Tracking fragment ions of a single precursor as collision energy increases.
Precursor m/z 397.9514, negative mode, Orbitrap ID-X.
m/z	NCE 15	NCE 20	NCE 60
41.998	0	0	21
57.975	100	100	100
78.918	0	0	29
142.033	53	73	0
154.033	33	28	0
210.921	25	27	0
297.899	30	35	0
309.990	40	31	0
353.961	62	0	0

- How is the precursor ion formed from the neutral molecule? [M-H]-
- Main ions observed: 353.961 C14H13BrNOS2-, 309.990 C13H13BrNOS-, 297.899 C10H5BrNOS2-, 210.921 C8H4BrS-, 154.033 C7H8NOS-, 142.033 C6H8NOS-, 78.918 Br-, 57.975 CNS-
- Formula: C15H14BrNO3S2
- Please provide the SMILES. C1(=S)SC(=Cc2ccc(Br)cc2)C(=O)N1C(C(=O)O)C(C)C
- Name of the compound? BH3I-1
